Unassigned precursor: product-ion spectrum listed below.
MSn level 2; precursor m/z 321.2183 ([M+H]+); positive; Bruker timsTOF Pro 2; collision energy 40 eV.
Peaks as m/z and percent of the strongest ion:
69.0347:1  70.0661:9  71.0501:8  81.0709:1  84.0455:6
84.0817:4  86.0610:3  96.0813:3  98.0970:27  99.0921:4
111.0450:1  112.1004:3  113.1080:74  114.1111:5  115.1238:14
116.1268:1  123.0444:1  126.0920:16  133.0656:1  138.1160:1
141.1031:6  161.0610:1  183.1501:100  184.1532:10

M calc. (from [M+H]+): 321.2183 - 1.0073 = 320.2110 Da
We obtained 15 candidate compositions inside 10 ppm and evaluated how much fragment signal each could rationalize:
C15H29FN2O4 -0.4 ppm, 85%
C11H28N8OS +1.1 ppm, 85%
C18H28N2O3 +3.2 ppm, 86%
C13H29ClN6O +5.9 ppm, 85%
Equal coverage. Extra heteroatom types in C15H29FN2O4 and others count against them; C18H28N2O3 stands (+3.2 ppm, RDBE 6).
Assign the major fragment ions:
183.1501 C10H19N2O+, loss of C8H10O2
126.0920 C7H12NO+, loss of C11H17NO2
115.1238 C6H15N2+, loss of C12H14O3
113.1080 C6H13N2+, loss of C12H16O3
98.0970 C6H12N+, loss of C12H17NO3
Compound: CCOc1ccccc1OCCCC(=O)N1CC(C)NC(C)C1; Formula: C18H28N2O3
